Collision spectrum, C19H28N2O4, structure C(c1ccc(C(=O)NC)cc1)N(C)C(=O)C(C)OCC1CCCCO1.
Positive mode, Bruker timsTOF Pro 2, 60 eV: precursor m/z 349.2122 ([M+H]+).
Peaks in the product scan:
m/z 77.0387 : 5 | 79.0545 : 6 | 81.0702 : 8 | 90.0465 : 6 | 91.0542 : 7 | 103.0545 : 3 | 105.0701 : 3 | 107.0495 : 6 | 118.0418 : 6 | 119.0732 : 3 | 120.0814 : 100 | 148.0765 : 7.
